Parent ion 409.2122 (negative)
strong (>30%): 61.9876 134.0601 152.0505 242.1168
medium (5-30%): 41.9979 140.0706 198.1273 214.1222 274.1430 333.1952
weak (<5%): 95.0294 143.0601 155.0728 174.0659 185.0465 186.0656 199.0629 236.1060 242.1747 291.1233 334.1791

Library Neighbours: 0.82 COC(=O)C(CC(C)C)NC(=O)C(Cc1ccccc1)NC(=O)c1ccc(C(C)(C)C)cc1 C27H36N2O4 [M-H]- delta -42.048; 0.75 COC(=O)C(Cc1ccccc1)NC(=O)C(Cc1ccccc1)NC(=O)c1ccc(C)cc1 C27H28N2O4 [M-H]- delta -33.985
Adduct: [M-H]-
Candidate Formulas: C14H31ClF4N6O (+2.6 ppm), C24H30N2O4 (-2.6 ppm), C12H27F5N8O2 (+4.3 ppm); 40 CHNOPSFCl formulas within 5 ppm
Formula: C24H30N2O4
Diagnostic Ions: 41.9979 = cyanate
Smiles: COC(=O)C(CC(C)C)NC(=O)C(Cc1ccccc1)NC(=O)c1ccc(C)cc1
Instrument: Orbitrap ID-X
Collision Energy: NCE 30
